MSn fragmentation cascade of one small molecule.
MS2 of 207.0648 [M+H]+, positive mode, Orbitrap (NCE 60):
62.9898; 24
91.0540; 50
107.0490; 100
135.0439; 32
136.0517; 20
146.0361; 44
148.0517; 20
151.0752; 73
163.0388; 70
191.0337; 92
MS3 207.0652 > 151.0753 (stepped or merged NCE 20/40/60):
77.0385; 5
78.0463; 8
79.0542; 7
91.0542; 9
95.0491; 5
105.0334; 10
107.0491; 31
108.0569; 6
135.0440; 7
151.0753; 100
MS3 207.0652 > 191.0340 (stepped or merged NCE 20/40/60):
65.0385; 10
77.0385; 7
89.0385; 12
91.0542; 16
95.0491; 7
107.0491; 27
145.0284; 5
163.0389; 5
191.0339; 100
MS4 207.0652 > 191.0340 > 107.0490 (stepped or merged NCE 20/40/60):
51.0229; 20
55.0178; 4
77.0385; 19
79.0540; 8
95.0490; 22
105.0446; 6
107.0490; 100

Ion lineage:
C11H11O4+ -(C2O2)-> C9H11O2+
C11H11O4+ -(CH4)-> C10H7O4+
{"formula": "C11H10O4", "np_class": "Shikimates and Phenylpropanoids > Coumarins", "smiles": "COc1cc2ccc(=O)oc2cc1OC", "name": "Scoparone"}
